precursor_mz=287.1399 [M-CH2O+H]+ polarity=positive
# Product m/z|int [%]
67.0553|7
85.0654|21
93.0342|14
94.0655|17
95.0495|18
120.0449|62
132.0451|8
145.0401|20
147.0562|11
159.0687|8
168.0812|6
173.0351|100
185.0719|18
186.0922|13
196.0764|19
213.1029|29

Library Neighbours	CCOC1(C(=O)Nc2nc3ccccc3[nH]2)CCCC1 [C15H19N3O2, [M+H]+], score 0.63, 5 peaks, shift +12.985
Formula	C17H20N2O4
Smiles	CCOC1(c2nc(C3COc4ccccc4O3)no2)CCCC1
Name	3-(2,3-dihydro-1,4-benzodioxin-2-yl)-5-(1-ethoxycyclopentyl)-1,2,4-oxadiazole
Instrument	Bruker timsTOF Pro 2
Collision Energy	40 eV
Ccs	168.8
